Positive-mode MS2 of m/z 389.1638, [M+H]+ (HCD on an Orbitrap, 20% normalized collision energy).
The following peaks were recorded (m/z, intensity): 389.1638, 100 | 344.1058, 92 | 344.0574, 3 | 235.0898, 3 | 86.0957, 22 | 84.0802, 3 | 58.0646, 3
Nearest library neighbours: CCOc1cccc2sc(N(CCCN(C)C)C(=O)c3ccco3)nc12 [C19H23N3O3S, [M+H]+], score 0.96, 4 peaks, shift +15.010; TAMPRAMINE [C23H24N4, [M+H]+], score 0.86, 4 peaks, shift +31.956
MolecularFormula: C19H24N4O3S
In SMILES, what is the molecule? COc1ccc(C)c2sc(N(CCCN(C)C)C(=O)c3cc(C)no3)nc12
